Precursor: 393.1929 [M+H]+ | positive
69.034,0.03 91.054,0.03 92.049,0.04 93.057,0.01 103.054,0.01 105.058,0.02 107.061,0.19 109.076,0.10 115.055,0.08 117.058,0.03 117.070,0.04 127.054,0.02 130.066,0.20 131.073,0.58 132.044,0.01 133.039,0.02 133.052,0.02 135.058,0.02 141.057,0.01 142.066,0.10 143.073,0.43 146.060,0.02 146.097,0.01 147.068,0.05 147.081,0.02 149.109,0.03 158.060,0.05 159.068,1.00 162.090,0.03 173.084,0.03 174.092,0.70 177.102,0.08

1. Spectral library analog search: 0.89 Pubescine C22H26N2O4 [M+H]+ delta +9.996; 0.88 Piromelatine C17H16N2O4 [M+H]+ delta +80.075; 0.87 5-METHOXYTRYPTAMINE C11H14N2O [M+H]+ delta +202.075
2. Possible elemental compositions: C22H24N4O3 (+2.0 ppm), C13H29N8O2PS (-4.0 ppm), C17H25ClN8O (+4.2 ppm); 92 CHNOPSFCl formulas within 10 ppm
3. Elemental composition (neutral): C22H24N4O3
4. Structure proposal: COc1ccc2[nH]cc(CCNC(=O)Nc3ccc(NC(=O)C4CC4)cc3)c2c1
5. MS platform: Bruker timsTOF Pro 2
6. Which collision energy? 60 eV
7. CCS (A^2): 197.9
